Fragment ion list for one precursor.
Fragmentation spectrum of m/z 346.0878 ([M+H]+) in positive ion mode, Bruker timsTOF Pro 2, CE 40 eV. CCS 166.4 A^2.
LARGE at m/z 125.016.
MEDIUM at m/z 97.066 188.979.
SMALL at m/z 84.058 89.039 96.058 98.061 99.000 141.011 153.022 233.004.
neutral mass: 345.0802
precursor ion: C15H21ClNO4S+
formula: C15H20ClNO4S
smiles: Cc1cccc(Cl)c1S(=O)(=O)N1CCOC2(CCCOC2)C1
